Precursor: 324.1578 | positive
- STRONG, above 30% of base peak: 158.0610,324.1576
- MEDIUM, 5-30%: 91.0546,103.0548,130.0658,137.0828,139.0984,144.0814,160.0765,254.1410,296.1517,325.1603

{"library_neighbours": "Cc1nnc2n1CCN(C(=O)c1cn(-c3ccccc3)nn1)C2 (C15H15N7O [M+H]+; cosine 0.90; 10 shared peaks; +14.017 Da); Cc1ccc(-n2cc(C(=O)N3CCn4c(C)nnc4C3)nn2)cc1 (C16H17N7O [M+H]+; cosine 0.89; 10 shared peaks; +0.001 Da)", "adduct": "[M+H]+", "candidate_formulas": "C14H26ClNO5 (+1.8 ppm), C16H17N7O (+3.3 ppm), C11H23FN5O3P (-5.4 ppm), C15H27ClFNOS (+6.0 ppm), C14H27FNO2PS (+6.5 ppm); 34 CHNOPSFCl formulas within 10 ppm", "formula": "C16H17N7O", "groups": "amide; benzene ring", "smiles": "c1c(C(=O)N2CCn3c(C)nnc3C2)nnn1-c1cccc(C)c1", "instrument": "Bruker timsTOF Pro 2", "collision_energy": "stepped 20/40/60 eV", "ccs": "186.1"}
